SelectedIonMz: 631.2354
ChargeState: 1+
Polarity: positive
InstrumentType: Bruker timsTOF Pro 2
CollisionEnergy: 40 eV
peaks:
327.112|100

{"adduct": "[2M+Na]+", "formula": "C16H17FN2O3"}
